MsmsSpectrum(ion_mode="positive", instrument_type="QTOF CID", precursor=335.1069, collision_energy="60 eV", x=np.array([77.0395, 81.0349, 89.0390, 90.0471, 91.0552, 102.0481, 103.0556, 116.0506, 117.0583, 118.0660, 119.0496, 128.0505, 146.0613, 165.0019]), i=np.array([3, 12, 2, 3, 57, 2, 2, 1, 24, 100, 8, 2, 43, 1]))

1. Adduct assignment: [M+H]+
2. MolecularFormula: C16H18N2O4S
3. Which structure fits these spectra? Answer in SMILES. CCN(Cc1ccoc1)S(=O)(=O)c1ccc2c(c1)C(=O)NCC2
4. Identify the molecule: N-ethyl-N-[(furan-3-yl)methyl]-1-oxo-1,2,3,4-tetrahydroisoquinoline-7-sulfonamide
